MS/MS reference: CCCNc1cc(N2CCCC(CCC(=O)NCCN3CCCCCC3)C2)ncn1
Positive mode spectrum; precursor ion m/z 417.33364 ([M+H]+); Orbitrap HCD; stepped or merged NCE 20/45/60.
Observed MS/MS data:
126.09133,"4" (C7H12NO+)
126.12774,"11" (C8H16N+)
166.12259,"4" (C10H16NO+)
219.16091,"7" (C12H19N4+)
231.16077,"95" (C13H19N4+)
275.18778,"29" (C15H23N4O+)
318.23031,"47" (C17H28N5O+)
417.33478,"100" (C23H41N6O+)
